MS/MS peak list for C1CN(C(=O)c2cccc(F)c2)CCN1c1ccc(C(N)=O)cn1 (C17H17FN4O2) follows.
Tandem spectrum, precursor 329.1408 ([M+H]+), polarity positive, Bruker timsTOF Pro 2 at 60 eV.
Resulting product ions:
large [above 30% of base peak]	95.0297 [C6H4F+],123.0249 [C7H4FO+]
medium [5-30%]	74.0154,75.0233 [C6H3+]
